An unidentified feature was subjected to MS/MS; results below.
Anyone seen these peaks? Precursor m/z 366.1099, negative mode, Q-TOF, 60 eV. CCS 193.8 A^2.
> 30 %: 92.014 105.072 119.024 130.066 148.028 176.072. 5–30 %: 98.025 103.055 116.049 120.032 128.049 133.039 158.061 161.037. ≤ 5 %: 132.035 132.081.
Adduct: [M-H]-
Formula: C19H17N3O5
Smiles: O=C(O)C1Cc2ccccc2CN1C(=O)CCc1nc(-c2ccoc2)no1
